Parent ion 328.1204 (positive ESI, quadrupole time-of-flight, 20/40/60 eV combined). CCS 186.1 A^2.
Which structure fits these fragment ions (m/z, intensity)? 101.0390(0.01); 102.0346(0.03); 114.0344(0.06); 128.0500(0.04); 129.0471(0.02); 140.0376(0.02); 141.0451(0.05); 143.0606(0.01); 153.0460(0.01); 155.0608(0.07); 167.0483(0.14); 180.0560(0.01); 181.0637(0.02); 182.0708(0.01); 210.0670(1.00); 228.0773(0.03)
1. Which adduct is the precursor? [M+H]+
2. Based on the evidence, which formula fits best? C19H13N5O
3. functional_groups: nitrile, benzene ring, pyrazole
4. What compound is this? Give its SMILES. Cc1cc(-c2nc(-c3ccccc3)no2)nn1-c1cccc(C#N)c1
